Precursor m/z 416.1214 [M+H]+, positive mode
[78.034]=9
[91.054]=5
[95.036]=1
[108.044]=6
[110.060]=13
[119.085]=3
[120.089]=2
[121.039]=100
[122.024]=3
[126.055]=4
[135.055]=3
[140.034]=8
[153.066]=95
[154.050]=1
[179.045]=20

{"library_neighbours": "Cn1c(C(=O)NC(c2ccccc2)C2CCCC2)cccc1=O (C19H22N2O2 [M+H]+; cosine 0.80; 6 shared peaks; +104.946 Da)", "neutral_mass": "415.1144", "candidate_formulas": "C18H21Cl2F2N5 (-0.2 ppm), C21H16F3N3O3 (-0.6 ppm), C12H19F2N5O9 (-2.3 ppm), C18H17N5O7 (+3.2 ppm); 96 CHNOPSFCl formulas within 5 ppm", "formula": "C21H16F3N3O3", "precursor_ion": "C21H17F3N3O3+", "smiles": "COc1ccncc1C(=O)NC(=O)Nc1ccc(-c2ccccc2)c(C(F)(F)F)c1", "name": "S1P1 Agonist III", "instrument": "Orbitrap ID-X", "collision_energy": "60% (normalized)"}
